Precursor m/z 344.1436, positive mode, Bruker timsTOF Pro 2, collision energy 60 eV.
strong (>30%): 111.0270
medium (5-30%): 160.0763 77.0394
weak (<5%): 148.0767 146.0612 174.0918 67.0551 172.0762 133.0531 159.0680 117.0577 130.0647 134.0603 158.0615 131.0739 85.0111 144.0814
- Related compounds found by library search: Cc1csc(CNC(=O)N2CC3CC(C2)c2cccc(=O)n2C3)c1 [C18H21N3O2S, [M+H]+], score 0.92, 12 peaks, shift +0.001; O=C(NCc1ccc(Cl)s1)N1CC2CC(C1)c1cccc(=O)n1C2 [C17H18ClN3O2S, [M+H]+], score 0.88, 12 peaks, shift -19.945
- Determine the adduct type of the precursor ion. [M+H]+
- Possible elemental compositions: C26H17N (+0.7 ppm), C16H15F2N7 (+1.8 ppm), C18H21N3O2S (+2.6 ppm), C12H26ClN3O4S (+8.9 ppm); 60 CHNOPSFCl formulas within 10 ppm
- Molecular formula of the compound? C18H21N3O2S
- Main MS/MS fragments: 160.0763 C10H10NO+; 148.0767 C9H10NO+; 146.0612 C9H8NO+; 111.0270 C6H7S+; 77.0394 C6H5+
- DBE: 10
- Compound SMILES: Cc1cscc1CNC(=O)N1CC2CC(C1)c1cccc(=O)n1C2
